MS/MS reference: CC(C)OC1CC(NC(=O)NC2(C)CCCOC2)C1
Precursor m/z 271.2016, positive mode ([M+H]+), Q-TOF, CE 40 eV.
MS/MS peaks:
S [>30%]	99.0807 [C6H11O+]
M [5-30%]	70.0648 [C4H8N+]; 71.0489 [C4H7O+]; 81.0701 [C6H9+]; 114.0559 [C5H8NO2+]; 116.1076 [C6H14NO+]; 130.1239 [C7H16NO+]
Ion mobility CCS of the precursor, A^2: 165.0
